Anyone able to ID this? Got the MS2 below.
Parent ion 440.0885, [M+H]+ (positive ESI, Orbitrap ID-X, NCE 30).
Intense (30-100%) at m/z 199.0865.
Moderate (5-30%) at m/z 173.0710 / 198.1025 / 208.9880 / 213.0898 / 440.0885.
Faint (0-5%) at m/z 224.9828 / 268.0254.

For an [M+H]+ ion, the uncharged species has mass 440.0885 - 1.0073 = 439.0812 Da.
5 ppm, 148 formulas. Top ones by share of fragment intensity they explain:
C17H13N9O4S +0.2 ppm, 100%
C19H16F3N3O4S -0.3 ppm, 100%
C14H22N3O9PS -0.5 ppm, 100%
C21H14FN3O7 -0.8 ppm, 100%
Coverage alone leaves C19H16F3N3O4S and C17H13N9O4S tied. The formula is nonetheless C19H16F3N3O4S (-0.3 ppm, RDBE 12).
Fragment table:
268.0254 C9H9F3NO3S+, loss of C10H8N2O
208.9880 C7H4F3O2S+, loss of C12H13N3O2
199.0865 C12H11N2O+, loss of C7H6F3NO3S
198.1025 C12H12N3+, loss of C7H5F3O4S
173.0710 C10H9N2O+, loss of C9H8F3NO3S
Fragment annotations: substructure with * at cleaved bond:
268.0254 *CCNS(=O)(=O)c1ccc(OC(F)(F)F)cc1
199.0865 *CCn1nc(-c2ccccc2)ccc1=O
173.0710 *n1nc(-c2ccccc2)ccc1=O
Structure: O=c1ccc(-c2ccccc2)nn1CCNS(=O)(=O)c1ccc(OC(F)(F)F)cc1 (C19H16F3N3O4S).
